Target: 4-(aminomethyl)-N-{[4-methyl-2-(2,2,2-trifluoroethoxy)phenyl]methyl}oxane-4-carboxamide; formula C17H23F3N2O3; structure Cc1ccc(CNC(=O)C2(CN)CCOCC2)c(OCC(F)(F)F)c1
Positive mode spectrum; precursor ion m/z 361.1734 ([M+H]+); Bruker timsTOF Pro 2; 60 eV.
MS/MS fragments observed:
**Strong, above 30% of base peak** 105.070 [C8H9+] 79.055
**Medium, 5-30%** 203.069 [C10H10F3O+] 103.055 [C8H7+] 77.039
**Weak, below 5%** 97.065 [C6H9O+]
